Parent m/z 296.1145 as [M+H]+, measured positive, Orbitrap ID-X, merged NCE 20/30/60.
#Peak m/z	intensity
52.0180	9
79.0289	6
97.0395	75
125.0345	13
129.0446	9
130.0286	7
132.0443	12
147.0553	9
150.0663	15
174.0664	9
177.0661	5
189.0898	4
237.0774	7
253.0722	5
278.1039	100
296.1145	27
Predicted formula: C15H13N5O2
Label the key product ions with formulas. 278.1039 C15H12N5O+, 174.0664 C9H8N3O+, 150.0663 C7H8N3O+, 147.0553 C8H7N2O+, 130.0286 C8H4NO+, 129.0446 C8H5N2+, 79.0289 C4H3N2+, 52.0180 C3H2N+
Identify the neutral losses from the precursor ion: H2O (water) to 278.1039
In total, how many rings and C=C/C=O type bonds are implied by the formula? 12
Give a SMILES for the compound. CN(Cc1nc(=O)c2ccccc2[nH]1)C(=O)c1cnccn1
